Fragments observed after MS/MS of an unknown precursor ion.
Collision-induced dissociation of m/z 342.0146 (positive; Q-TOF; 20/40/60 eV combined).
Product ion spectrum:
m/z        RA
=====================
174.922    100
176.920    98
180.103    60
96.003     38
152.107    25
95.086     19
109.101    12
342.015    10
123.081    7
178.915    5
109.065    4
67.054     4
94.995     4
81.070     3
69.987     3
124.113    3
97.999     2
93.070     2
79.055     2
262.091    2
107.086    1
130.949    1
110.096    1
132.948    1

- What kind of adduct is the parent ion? [M+H]+
- Formula: C14H16BrNO2S
- Top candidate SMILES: O=C1CC2(CCCCC2)C(=O)N1Cc1csc(Br)c1
